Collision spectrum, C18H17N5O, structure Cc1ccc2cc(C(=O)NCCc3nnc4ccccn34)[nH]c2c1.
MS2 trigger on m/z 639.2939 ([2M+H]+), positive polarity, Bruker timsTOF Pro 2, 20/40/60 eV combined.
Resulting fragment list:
strong (>30%): 320.151
medium (5-30%): 146.072 158.061 163.099 189.076
